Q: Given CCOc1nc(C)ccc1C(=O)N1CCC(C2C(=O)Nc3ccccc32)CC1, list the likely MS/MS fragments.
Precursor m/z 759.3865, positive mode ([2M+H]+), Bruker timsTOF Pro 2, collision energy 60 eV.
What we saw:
x:136.0399, rel_int:35
x:164.0714, rel_int:100
x:199.1236, rel_int:8
x:217.1346, rel_int:26
x:352.1674, rel_int:7
x:380.1962, rel_int:6
